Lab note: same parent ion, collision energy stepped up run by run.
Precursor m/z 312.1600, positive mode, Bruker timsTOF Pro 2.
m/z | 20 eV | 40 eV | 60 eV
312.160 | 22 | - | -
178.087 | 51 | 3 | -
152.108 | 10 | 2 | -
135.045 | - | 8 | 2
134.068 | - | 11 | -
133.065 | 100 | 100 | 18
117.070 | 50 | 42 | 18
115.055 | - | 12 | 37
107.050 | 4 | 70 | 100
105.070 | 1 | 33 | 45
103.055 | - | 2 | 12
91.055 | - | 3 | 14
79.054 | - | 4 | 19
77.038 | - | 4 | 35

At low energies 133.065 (C9H9O+) dominates the spectrum; 107.050 (C7H7O+) does so at high energies.
Adduct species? [M+H]+. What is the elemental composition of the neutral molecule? C19H21NO3. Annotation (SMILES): O=C(NCCCc1ccc(O)cc1)C1(O)Cc2ccccc2C1.
